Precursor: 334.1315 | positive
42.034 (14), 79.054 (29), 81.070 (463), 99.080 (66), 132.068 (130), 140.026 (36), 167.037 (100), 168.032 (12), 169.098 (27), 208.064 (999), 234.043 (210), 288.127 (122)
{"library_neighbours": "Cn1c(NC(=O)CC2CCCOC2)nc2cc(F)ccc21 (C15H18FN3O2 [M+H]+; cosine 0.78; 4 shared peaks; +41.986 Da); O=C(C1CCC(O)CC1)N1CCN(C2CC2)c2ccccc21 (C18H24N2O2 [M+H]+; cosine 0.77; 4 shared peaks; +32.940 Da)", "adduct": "[M+H]+", "formula": "C17H20ClN3O2", "fragments": "234.043 C11H9ClN3O+; 208.064 C10H11ClN3+; 81.070 C6H9+", "smiles": "C1CC(C)(C)OC1C(=O)Nc1cc(C)nn1-c1ccc(Cl)cc1", "instrument": "Orbitrap ID-X", "collision_energy": "NCE 45%"}
